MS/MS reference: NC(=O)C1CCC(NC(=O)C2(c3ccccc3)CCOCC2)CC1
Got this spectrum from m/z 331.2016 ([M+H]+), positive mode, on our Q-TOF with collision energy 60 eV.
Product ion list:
INTENSE (30-100%): m/z 91.054 [C7H7+] 103.055 [C8H7+] 105.070 [C8H9+] 128.063 [C10H8+] 131.086 [C10H11+]
MODERATE (5-30%): m/z 79.055 [C6H7+] 83.086 [C6H11+] 108.081 [C7H10N+] 115.055 [C9H7+] 116.063 [C9H8+] 117.071 [C9H9+] 126.092 [C7H12NO+] 127.055 [C10H7+] 129.070 [C10H9+]
FAINT (0-5%): m/z 77.038 [C6H5+] 81.071 [C6H9+] 109.065 [C7H9O+] 141.071 [C11H9+] 143.085 [C11H11+] 144.090 [C6H12N2O2+]
